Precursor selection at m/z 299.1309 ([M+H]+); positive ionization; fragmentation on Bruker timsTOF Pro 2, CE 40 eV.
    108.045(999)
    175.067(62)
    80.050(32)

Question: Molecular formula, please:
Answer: C16H15FN4O
Question: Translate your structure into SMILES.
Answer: Cc1[nH]ccc1C(=O)NCc1ccn(-c2ccc(F)cc2)n1
Question: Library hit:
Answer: N-{[1-(4-fluorophenyl)-1H-pyrazol-3-yl]methyl}-2-methyl-1H-pyrrole-3-carboxamide
